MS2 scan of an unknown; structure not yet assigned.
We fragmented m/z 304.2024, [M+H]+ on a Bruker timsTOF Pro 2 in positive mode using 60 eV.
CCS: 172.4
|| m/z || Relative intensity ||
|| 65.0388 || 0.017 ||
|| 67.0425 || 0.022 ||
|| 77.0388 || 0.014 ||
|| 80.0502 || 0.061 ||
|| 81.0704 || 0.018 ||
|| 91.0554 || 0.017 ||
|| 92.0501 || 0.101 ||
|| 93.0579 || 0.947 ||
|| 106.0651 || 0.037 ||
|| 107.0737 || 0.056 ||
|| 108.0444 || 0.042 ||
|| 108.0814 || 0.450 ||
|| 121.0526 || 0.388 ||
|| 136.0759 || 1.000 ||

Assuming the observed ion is [M+H]+, M is 304.2024 - 1.0073 = 303.1951 Da.
Mass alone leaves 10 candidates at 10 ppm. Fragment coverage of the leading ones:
C10H25N9S -0.8 ppm, 88%
C17H25N3O2 +1.5 ppm, 100%
C12H26ClN7 +4.3 ppm, 95%
C10H22FN9O +6.6 ppm, 100%
Fragment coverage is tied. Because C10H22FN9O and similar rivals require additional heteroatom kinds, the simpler C17H25N3O2 is chosen (+1.5 ppm; RDBE 7).
So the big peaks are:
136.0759 C8H10NO+, loss of C9H16N2O
121.0526 C7H7NO+, loss of C10H19N2O
108.0814 C7H10N+, loss of C10H16N2O2
93.0579 C6H7N+, loss of C11H19N2O2
92.0501 C6H6N+, loss of C11H20N2O2
Rough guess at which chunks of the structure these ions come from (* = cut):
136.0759 *C(=O)c1ccn(C)c1CC
108.0814 *c1ccn(C)c1CC
Identified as CCc1c(C(=O)N2CCC(N3CCCC3=O)CC2)ccn1C (molecular formula C17H25N3O2).
